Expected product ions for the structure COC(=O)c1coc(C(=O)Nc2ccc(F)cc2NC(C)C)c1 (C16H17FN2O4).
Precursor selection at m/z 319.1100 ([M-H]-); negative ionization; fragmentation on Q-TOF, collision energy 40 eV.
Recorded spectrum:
{65.0041 / 22 | 125.0249 / 51 (C6H5O3-) | 149.0522 / 9 (C8H6FN2-) | 150.0237 / 27 (C7H3FN2O-) | 151.0314 / 100 (C7H4FN2O-) | 193.0794 / 12 (C10H10FN2O-)}
Ion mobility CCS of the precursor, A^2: 178.7
